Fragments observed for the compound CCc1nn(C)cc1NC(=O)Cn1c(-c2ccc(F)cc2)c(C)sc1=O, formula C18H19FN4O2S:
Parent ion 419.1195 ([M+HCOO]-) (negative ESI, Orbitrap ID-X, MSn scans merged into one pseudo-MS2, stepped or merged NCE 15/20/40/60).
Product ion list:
Tall (>30%)	373.1140
Medium (5-30%)	222.0394; 188.0518; 41.9984; 44.9979; 208.0239
Short (<5%)	160.0570; 207.0888; 162.0724
